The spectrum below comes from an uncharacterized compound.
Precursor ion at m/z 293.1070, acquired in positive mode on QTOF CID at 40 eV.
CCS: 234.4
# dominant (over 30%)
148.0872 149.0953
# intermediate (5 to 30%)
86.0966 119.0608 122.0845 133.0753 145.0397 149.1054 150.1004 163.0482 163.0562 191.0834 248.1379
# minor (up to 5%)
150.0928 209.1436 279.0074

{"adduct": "[M+H]+", "formula": "C13H16N4O2S", "smiles": "CN1CCN(S(=O)(=O)CC2(C#N)CC2)c2cnccc21"}
